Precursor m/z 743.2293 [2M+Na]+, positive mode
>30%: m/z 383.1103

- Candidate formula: C18H15F3N4O
- Formula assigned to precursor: C36H30F6N8NaO2+
- Double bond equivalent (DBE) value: 12
- Instrument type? Bruker timsTOF Pro 2
- Which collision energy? 60 eV
- CCS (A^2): 264.7
